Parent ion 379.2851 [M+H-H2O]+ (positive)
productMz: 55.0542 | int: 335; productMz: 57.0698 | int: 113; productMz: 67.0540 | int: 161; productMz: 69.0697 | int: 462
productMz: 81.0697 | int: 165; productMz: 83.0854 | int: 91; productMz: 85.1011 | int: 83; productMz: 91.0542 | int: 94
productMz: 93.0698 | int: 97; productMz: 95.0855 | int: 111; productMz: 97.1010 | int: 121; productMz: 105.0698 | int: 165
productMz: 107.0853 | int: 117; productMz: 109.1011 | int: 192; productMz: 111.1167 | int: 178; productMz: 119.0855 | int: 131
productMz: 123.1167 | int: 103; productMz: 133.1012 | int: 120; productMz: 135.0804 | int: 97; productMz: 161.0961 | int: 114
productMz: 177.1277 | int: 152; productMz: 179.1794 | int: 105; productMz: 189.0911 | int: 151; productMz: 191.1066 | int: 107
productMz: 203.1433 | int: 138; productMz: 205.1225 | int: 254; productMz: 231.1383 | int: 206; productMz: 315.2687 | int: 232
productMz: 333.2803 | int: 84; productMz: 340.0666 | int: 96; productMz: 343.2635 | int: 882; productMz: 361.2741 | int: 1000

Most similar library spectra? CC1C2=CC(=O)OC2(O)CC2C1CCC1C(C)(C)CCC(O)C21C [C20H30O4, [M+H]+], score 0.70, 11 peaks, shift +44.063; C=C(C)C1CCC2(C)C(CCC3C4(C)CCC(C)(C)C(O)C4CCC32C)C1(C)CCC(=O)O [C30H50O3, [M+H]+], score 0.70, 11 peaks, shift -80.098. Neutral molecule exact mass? 396.2876. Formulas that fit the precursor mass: C24H36N4O (-1.3 ppm), C16H38ClFN8 (-2.0 ppm), C23H40O5 (+2.1 ppm), C17H33FN10 (+2.6 ppm), C18H41ClN4O3 (+4.2 ppm); 13 CHNOPSFCl formulas within 5 ppm. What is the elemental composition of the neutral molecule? C23H40O5. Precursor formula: C23H39O4+. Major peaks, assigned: 361.2741 C23H37O3+, 343.2635 C23H35O2+, 69.0697 C5H9+. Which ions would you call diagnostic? 69.0697 = prenyl cation. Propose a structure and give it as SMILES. CCC(C)CC(C)CC(CO)CC(C)C=C(C)C=C(CC(C)C(=O)O)C(=O)O. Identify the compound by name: Radiclonic acid. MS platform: Orbitrap ID-X, MSn scans merged into one pseudo-MS2. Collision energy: NCE 15/20/40/60 merged.
